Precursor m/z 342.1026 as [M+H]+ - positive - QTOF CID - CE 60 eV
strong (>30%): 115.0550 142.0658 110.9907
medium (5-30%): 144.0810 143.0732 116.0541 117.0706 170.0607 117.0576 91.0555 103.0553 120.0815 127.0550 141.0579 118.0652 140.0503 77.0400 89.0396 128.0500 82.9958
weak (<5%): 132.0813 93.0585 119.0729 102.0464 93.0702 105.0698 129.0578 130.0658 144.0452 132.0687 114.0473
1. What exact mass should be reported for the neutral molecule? 341.0946
2. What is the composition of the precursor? C16H16N5O2S+
3. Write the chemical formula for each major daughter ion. 117.0576 C8H7N+; 110.9907 C5H3OS+; 91.0555 C7H7+
4. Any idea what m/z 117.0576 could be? C8H7N+
5. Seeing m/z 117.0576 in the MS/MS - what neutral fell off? C8H9N4O2S
6. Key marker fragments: 91.0555 = benzyl/tropylium; 77.0400 = phenyl
7. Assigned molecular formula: C16H15N5O2S
8. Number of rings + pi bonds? 12
9. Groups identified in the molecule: amide, benzene ring, thiophene
10. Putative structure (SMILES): CC(NC(=O)c1ccsc1)c1ccc(-n2cc(C(N)=O)nn2)cc1
